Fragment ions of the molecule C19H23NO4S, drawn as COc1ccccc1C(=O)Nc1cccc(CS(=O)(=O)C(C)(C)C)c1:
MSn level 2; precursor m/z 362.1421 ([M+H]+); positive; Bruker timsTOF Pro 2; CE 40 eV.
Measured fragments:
strong (>30%): 135.045 241.111
medium (5-30%): 240.103 225.079 132.045
weak (<5%): 222.092 197.088 207.069
Collision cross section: 186.7
